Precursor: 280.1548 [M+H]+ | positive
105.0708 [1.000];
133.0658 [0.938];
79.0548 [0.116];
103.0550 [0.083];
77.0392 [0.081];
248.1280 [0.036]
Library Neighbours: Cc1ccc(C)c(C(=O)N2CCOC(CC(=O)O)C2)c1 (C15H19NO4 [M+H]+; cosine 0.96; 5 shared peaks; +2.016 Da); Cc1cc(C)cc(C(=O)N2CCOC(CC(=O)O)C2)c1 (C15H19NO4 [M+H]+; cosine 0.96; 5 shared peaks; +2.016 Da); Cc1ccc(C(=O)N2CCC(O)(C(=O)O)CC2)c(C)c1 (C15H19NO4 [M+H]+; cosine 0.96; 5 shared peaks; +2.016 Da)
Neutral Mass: 279.1471
Candidate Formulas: C15H21NO4 (+1.7 ppm), C12H22FNO5 (-2.4 ppm), C8H18F5N5 (-2.6 ppm), C10H22ClN5O2 (+4.7 ppm); 13 CHNOPSFCl formulas within 10 ppm
Formula: C15H21NO4
Fragments: 248.1280 C14H18NO3+, 133.0658 C9H9O+, 105.0708 C8H9+, 103.0550 C8H7+, 77.0392 C6H5+
Diagnostic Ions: 77.0392 = phenyl
Smiles: COCCN(CCC(=O)O)C(=O)c1cc(C)cc(C)c1
Name: 3-[1-(3,5-dimethylphenyl)-N-(2-methoxyethyl)formamido]propanoic acid
Instrument: Bruker timsTOF Pro 2
Collision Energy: 40 eV
Ccs: 164.6
